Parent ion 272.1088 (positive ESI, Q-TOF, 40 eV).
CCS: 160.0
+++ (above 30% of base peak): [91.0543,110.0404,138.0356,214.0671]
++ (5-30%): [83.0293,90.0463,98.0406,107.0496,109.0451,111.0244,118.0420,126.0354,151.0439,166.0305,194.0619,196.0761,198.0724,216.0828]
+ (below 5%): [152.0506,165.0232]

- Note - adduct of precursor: [M+H-CH3OH]+
- Losses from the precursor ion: C3H6O2 (C3H6O2 (methyl acetate or propionic acid)) to 198.0724
- Candidate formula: C17H18FNO3
- Structure, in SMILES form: CCOc1ccc(F)cc1NC(=O)C(OC)c1ccccc1
